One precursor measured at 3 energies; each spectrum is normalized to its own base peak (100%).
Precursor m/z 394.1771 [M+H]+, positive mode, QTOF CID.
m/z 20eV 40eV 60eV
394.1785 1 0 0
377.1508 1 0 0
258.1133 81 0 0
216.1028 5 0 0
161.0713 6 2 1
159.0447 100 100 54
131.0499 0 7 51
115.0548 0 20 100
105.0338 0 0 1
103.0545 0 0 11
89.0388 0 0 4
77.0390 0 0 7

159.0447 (C10H7O2+) is most intense at low collision energy but is overtaken by 115.0548 (C9H7+) at high collision energy.
formula	C22H23N3O4
smiles	CCN(CCC(=O)Nc1ccc(C(N)=O)cc1)C(=O)C1=Cc2ccccc2OC1
name	4-{3-[1-(2H-chromen-3-yl)-N-ethylformamido]propanamido}benzamide
